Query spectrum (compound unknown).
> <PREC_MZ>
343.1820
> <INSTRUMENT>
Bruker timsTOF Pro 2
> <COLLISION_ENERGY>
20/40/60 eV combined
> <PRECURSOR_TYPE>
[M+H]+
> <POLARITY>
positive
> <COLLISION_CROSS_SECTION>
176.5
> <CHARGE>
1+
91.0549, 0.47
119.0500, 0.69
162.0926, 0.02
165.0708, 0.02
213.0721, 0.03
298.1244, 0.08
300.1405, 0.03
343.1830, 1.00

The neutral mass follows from [M+H]+ as 343.1820 - 1.0073 = 342.1747 Da.
43 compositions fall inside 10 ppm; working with C20H23FN2O2 (+1.1 ppm; RDBE 10).
Interpretation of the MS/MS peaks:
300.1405 C18H19FNO2+, loss of C2H5N
298.1244 C18H17FNO2+, loss of dimethylamine or ethylamine (C2H7N)
Possible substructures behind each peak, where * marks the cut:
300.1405 *Cc1cccc(C(=O)N2CC(O)CC2c2ccc(F)cc2)c1
298.1244 *Cc1cccc(C(=O)N2CC(O)CC2c2ccc(F)cc2)c1
The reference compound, CN(C)Cc1cccc(C(=O)N2CC(O)CC2c2ccc(F)cc2)c1, has the formula C20H23FN2O2.
